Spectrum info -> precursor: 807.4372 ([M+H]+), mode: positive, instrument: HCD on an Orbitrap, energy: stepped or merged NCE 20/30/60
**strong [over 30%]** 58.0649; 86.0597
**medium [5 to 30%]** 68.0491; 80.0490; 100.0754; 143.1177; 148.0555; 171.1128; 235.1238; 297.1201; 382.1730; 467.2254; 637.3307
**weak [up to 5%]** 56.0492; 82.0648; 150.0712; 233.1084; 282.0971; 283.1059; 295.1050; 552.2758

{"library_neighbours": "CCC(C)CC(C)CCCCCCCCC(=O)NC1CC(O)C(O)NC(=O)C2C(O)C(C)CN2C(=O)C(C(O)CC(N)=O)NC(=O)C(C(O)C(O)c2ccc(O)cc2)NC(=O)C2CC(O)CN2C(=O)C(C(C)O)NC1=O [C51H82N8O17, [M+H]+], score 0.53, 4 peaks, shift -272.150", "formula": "C42H56F2N8O6", "fragments": "467.2254 C26H29F2N4O2+, 143.1177 C7H15N2O+, 86.0597 C4H8NO+, 68.0491 C4H6N+, 58.0649 C3H8N+", "class": "Carboxylic acids and derivatives / Amino acids, peptides, and analogues", "smiles": "CCC(NC(=O)C(C)NC)C(=O)N1CC(O)CC1Cc1c(-c2[nH]c3cc(F)ccc3c2CC2CC(O)CN2C(=O)C(CC)NC(=O)C(C)NC)[nH]c2cc(F)ccc12", "name": "Birinapant"}
